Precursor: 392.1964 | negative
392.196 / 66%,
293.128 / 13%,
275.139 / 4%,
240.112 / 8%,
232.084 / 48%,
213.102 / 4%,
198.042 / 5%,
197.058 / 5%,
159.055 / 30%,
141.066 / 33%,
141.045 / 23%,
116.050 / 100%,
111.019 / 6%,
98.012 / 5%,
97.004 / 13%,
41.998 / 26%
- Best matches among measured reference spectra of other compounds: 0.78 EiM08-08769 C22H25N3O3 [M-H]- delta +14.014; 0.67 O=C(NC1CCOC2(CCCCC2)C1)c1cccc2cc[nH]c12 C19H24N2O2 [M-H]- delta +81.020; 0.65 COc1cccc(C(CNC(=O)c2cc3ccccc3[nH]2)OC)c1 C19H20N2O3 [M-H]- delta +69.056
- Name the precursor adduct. [M-H]-
- Possible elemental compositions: C21H26F3N3O (+2.2 ppm), C15H28FN5O6 (+3.3 ppm), C23H27N3O3 (-4.0 ppm), C14H29FN7O3P (-4.3 ppm); 29 CHNOPSFCl formulas within 5 ppm
- Formula: C23H27N3O3
- Hallmark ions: 41.998 = cyanate
- How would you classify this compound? Organic acids and derivatives > Carboxylic acids and derivatives
- Report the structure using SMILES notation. COc1ccc(CCNC(=O)C(NC(=O)c2cc3ccccc3[nH]2)C(C)C)cc1
- Molecule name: EiM08-08651
- Which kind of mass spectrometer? Orbitrap ID-X, MSn scans merged into one pseudo-MS2
- Collision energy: stepped or merged NCE 20/40/45/60
